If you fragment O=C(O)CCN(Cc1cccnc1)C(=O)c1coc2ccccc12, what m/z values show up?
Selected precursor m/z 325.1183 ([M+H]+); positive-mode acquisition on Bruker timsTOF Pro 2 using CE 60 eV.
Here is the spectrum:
145.0295 (100), 89.0393 (51), 92.0503 (16), 117.0347 (12), 93.0576 (11), 94.0658 (6), 110.0976 (5), 65.0389 (3), 80.0506 (3), 107.0611 (2), 152.0598 (2)
